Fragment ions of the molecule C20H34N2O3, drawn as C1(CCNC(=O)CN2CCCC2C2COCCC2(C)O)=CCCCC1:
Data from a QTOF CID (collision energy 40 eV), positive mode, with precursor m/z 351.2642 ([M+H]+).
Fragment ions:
**+++ above 30% of base peak** 235.181, 82.065
**++ 5-30%** 180.138, 84.081
**+ below 5%** 333.253, 198.149, 139.087, 127.087, 109.101, 100.076
Ion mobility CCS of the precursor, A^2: 190.2
